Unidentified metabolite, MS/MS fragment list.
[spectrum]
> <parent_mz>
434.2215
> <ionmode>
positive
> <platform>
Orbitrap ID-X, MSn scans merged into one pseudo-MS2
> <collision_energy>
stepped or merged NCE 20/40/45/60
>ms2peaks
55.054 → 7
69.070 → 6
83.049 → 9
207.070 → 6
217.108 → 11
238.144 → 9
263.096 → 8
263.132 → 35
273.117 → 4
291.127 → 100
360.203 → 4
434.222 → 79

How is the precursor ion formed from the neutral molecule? [M+H]+. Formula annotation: C21H31N5O3S. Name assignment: 8-{1-[2-(THIOMORPHOLIN-4-YL)PYRIMIDIN-5-YL]PIPERIDINE-4-CARBONYL}-1,4-DIOXA-8-AZASPIRO[4.5]DECANE. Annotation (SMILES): O=C(C1CCN(c2cnc(N3CCSCC3)nc2)CC1)N1CCC2(CC1)OCCO2.
